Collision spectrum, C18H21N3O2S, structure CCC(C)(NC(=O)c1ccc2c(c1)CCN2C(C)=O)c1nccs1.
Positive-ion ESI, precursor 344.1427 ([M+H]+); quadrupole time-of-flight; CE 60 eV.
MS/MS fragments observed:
* [91.055 8] [C7H7+]
* [98.006 8]
* [99.014 4]
* [117.058 9] [C8H7N+]
* [118.066 56] [C8H8N+]
* [125.030 7] [C6H7NS+]
* [140.054 12] [C7H10NS+]
* [146.060 100] [C9H8NO+]
Ion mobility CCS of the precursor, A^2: 183.8
